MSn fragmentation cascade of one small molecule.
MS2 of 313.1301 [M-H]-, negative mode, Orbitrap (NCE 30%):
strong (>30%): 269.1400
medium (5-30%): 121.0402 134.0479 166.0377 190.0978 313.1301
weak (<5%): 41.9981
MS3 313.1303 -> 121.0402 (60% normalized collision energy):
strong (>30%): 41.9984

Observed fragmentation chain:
C16H17N4O3- -(C10H12N2O2)-> C6H5N2O-
Question: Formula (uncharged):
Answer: C16H18N4O3
Question: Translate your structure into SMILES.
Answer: Cn1cc(C2CC(C(=O)O)CN(C(=O)c3ccncc3)C2)cn1
